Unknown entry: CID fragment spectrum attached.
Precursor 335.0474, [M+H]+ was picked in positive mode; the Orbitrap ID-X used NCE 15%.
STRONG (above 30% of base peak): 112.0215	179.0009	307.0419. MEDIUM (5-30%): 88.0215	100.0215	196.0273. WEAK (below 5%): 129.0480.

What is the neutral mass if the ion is [M+H]+? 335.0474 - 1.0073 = 334.0401 Da.
Formula: C13H11ClN6OS, -0.7 ppm, RDBE 11 (one of 58 candidates at 5 ppm).
Major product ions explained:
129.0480 C5H9N2S+, loss of C8H3ClN4O
112.0215 C5H6NS+, loss of C8H6ClN5O
100.0215 C4H6NS+, loss of C9H6ClN5O
With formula C13H11ClN6OS, the structure that explains the spectrum is Cc1ncc(CNC(=O)c2ccc(-n3cnnn3)cc2Cl)s1.
